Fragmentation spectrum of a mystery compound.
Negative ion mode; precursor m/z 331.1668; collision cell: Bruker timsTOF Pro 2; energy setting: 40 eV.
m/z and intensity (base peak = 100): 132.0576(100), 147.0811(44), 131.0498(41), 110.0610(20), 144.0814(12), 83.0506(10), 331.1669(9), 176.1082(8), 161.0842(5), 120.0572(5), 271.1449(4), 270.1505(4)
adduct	[M-H]-
neutral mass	332.1736
formula	C18H24N2O4
rdbe	8
smiles	COc1cccc2c1CCN(C(=O)C1CCC(C(=O)O)NC1)CC2
